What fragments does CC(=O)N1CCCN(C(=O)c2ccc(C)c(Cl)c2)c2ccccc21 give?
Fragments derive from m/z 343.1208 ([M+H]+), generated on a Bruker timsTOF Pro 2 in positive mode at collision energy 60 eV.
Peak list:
pic 89.0395 intensité 19, pic 99.0004 intensité 11,
pic 125.0161 intensité 100, pic 153.0111 intensité 29
Collision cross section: 177.4
